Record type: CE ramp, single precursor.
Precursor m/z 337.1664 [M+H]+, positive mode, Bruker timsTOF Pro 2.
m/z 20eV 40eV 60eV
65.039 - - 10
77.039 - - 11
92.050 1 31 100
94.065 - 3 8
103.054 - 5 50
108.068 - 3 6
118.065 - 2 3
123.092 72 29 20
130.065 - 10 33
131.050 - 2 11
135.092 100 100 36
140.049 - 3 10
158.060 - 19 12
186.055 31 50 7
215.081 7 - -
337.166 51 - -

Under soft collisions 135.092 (C8H11N2+) leads; under hard collisions 92.050 (C6H6N+) leads.
formula	C19H20N4O2
smiles	Cc1nc(-c2ccco2)ccc1C(=O)NCc1cccnc1N(C)C
name	N-{[2-(dimethylamino)pyridin-3-yl]methyl}-6-(furan-2-yl)-2-methylpyridine-3-carboxamide
